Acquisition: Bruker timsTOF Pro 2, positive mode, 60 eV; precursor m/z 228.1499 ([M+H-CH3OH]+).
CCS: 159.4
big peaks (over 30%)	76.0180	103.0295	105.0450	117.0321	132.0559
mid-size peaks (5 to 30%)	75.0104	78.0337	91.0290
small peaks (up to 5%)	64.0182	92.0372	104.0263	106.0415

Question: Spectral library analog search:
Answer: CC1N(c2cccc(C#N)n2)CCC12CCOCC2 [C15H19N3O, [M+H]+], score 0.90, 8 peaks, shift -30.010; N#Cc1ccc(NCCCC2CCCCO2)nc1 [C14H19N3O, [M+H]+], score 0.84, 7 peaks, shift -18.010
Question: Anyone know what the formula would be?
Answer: C15H21N3O
Question: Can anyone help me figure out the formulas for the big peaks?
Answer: 132.0559 C7H6N3+, 117.0321 C6H3N3+, 105.0450 C6H5N2+, 103.0295 C6H3N2+, 76.0180 C5H2N+
Question: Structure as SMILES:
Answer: COCCC1(CNc2ccc(C#N)nc2)CCCC1
